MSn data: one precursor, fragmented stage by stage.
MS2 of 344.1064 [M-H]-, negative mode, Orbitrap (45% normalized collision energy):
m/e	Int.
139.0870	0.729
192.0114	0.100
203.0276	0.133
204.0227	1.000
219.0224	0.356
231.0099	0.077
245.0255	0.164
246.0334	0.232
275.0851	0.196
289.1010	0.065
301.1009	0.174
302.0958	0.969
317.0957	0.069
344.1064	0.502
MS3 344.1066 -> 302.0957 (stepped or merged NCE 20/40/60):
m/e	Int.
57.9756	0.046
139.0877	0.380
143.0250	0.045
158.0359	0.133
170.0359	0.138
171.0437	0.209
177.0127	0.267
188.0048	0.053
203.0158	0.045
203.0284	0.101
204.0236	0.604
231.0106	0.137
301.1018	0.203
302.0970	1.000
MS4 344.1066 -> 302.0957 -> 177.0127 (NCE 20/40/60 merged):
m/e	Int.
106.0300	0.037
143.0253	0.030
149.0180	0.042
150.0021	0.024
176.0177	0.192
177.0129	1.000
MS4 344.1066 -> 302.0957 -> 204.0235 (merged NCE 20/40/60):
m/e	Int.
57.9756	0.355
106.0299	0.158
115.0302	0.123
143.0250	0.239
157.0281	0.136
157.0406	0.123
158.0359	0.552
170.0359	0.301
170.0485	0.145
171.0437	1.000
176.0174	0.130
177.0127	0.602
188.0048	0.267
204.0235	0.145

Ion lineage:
C17H18N3O3S- -(C2H2O)-> C15H16N3O2S- -(C6H10O)-> C9H6N3OS-
1. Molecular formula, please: C17H19N3O3S
2. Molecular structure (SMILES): CCC(CC)C(=O)Nc1nc(-c2ccc3c(c2)NC(=O)CO3)cs1
